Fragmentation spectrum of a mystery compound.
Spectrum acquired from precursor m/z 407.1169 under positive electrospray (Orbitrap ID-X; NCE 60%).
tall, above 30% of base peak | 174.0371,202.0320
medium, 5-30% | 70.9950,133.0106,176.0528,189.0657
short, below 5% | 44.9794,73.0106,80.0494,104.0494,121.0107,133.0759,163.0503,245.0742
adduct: [M+H]+
precursor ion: C21H19N4O3S+
formula: C21H18N4O3S
smiles: c1cccc(-c2nc(C)c(C(=O)NCCn3nc(-c4ccco4)ccc3=O)s2)c1
